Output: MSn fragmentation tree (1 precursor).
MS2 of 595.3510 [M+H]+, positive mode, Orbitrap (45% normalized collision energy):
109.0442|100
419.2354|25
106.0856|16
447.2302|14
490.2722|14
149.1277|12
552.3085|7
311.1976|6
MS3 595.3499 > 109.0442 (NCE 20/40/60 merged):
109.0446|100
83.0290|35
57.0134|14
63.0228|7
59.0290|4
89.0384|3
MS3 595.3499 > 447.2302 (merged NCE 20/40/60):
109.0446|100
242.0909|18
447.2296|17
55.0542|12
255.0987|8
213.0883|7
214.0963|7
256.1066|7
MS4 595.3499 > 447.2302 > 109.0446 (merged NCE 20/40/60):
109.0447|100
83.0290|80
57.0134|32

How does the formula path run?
C31H44FN8O3+ -(C24H38N8O3)-> C7H6F+
C31H44FN8O3+ -(C6H16N2O2)-> C25H28FN6O+ -(C18H22N6O)-> C7H6F+
FORMULA: C31H43FN8O3
SMILES: NCCOCCOCCNC(=O)Cc1ccc(Nc2nc(NCc3ccc(F)cc3)nc(NCC3CCCCC3)n2)cc1
NAME: AP-III-a4
